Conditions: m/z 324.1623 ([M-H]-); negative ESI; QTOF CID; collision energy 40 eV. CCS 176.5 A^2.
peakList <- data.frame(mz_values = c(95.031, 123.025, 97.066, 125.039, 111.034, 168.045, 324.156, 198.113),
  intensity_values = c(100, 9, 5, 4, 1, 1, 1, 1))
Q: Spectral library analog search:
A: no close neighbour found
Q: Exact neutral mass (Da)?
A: 325.1689
Q: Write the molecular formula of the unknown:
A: C17H24FNO4
Q: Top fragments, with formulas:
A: 123.025 C7H4FO-, 97.066 C6H9O-, 95.031 C6H4F-
Q: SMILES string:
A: COc1ccc(F)cc1C(=O)NCC(C)(C)C1(O)CCOCC1
